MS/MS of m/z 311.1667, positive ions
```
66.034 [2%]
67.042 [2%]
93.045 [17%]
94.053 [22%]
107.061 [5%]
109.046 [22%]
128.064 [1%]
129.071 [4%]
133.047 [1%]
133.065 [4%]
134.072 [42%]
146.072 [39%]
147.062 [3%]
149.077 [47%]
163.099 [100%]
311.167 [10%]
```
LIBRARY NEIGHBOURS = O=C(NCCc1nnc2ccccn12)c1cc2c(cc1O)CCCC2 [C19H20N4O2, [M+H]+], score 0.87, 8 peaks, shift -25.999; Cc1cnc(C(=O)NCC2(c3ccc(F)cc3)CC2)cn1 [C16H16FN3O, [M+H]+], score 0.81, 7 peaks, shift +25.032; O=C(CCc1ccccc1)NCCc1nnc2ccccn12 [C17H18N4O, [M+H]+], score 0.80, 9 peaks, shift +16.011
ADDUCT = [M+H]+
CANDIDATE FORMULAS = C18H19FN4 (+0.2 ppm), C9H22N6O6 (-2.1 ppm), C10H26N6OS2 (-4.9 ppm); 28 CHNOPSFCl formulas within 10 ppm
FORMULA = C18H19FN4
DIAGNOSTIC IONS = 109.046 = fluorobenzyl
GROUPS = secondary amine, benzene ring, pyridine, aryl fluoride
SMILES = Fc1ccc2c(c1)CCCC2NCCc1nnc2ccccn12
INSTRUMENT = Bruker timsTOF Pro 2
COLLISION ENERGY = 20/40/60 eV combined
CCS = 170.4
